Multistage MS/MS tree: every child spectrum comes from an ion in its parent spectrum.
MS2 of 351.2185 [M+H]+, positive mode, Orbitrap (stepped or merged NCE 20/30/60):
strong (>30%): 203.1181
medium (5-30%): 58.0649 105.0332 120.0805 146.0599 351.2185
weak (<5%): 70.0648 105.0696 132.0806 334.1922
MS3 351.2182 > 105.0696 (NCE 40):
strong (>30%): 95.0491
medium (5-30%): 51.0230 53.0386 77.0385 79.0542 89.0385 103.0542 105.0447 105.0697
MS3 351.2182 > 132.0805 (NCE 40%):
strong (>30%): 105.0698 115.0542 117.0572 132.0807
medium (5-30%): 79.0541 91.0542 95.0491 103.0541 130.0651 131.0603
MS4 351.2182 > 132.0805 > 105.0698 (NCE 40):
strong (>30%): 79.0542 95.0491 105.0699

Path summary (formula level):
C21H27N4O+ -(C13H18N4O)-> C8H9+
C21H27N4O+ -(C12H17N3O)-> C9H10N+ -(CHN)-> C8H9+
Q: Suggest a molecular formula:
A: C21H26N4O
Q: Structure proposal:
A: CN1CCN(c2ccc(C(=O)Nc3ccc(C4CC4N)cc3)cc2)CC1
